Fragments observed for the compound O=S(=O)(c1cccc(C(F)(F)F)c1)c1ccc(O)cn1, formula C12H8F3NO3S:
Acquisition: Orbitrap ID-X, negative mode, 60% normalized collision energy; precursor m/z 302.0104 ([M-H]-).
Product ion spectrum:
m/z: 94.0289; Int: 100 [C5H4NO-]
m/z: 145.0258; Int: 59 [C7H4F3-]
m/z: 109.0159; Int: 46
m/z: 161.0206; Int: 39
m/z: 238.0467; Int: 4
m/z: 208.9868; Int: 4
m/z: 210.0524; Int: 4
m/z: 93.0211; Int: 4 [C5H3NO-]
